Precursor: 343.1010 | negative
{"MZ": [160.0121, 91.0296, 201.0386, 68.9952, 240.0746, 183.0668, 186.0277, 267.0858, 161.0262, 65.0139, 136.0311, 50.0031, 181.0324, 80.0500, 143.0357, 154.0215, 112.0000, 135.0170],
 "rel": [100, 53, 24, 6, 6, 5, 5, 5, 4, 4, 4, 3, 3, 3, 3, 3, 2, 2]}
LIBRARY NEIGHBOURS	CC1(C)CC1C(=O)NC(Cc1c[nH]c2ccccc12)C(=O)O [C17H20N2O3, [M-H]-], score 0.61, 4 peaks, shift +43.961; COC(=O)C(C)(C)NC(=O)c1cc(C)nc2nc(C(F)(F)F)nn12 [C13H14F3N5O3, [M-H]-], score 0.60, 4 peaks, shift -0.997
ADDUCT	[M-H]-
NEUTRAL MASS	344.1096
FORMULA	C14H15F3N4O3
FRAGMENTS	240.0746 C11H9F3N3-; 201.0386 C7H4F3N4-; 68.9952 CF3-
NAME	3-(methoxymethyl)-1-[2-(trifluoromethyl)pyrazolo[1,5-a]pyrazin-4-yl]pyrrolidine-3-carboxylic acid
SMILES	COCC1(C(=O)O)CCN(c2nccn3nc(C(F)(F)F)cc23)C1
INSTRUMENT	Orbitrap ID-X
COLLISION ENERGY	60% (normalized)
